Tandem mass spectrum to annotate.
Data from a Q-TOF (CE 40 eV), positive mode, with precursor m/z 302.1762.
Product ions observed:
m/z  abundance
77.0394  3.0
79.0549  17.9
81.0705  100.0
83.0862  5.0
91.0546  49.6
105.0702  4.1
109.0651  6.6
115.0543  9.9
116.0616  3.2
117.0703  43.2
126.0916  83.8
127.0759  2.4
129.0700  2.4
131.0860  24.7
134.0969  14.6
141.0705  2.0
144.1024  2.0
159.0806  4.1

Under [M+H]+, neutral M equals 302.1762 - 1.0073 = 301.1689 Da.
There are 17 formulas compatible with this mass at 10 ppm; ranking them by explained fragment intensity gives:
C12H24N5O2P +7.2 ppm, 93%
C18H23NO3 +3.8 ppm, 92%
C11H20FN7O2 +8.9 ppm, 87%
Result: C18H23NO3 (+3.8 ppm, RDBE 8). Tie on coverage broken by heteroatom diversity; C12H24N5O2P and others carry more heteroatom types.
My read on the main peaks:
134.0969 C9H12N+, loss of C9H12O3
131.0860 C10H11+, loss of C8H13NO3
126.0916 C7H12NO+, loss of C11H12O2
117.0703 C9H9+, loss of C9H15NO3
91.0546 C7H7+, loss of C11H17NO3; benzyl/tropylium
81.0705 C6H9+, loss of C12H15NO3
79.0549 C6H7+, loss of C12H17NO3
Formula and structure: C18H23NO3; c1ccccc1C(C=C)CC(=O)NC1CCC(C(=O)O)CC1
